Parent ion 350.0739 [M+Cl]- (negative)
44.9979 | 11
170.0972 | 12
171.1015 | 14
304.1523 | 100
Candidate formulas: C9H17N9S2 (-1.1 ppm), C16H17N3O2S (+1.1 ppm), C12H20ClF2NO4 (-1.2 ppm), C13H21ClF3NS (+3.1 ppm), C8H21N5O4S2 (+3.2 ppm); 23 CHNOPSFCl formulas within 5 ppm
Molecular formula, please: C16H17N3O2S
How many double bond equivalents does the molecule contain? 10
Predicted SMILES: COc1ccc(CCNc2ncnc3sccc23)cc1OC
Instrument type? Orbitrap ID-X
Which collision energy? NCE 15/20/60 merged
